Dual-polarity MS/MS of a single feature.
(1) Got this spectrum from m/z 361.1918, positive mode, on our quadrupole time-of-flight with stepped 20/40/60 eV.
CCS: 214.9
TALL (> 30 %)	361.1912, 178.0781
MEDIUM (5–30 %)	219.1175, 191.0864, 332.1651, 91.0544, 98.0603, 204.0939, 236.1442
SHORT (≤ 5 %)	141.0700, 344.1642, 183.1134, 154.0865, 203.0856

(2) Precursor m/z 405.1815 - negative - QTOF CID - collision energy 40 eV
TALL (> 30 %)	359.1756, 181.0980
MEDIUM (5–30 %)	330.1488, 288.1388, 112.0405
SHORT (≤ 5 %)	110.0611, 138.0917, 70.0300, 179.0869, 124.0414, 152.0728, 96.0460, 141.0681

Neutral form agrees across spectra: 360.1845 from 361.1918 as [M+H]+; 360.1833 from 405.1815 as [M+HCOO]-.
{"formula": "C23H24N2O2", "fragments": "from the [M+HCOO]- precursor, 359.1756 C23H23N2O2-; 330.1488 C22H20NO2-; 288.1388 C20H18NO-; 181.0980 C9H13N2O2-; 112.0405 C5H6NO2-", "smiles": "O=C1CCC(C(=O)NCC2CC3c4ccccc4C2c2ccccc23)CN1"}
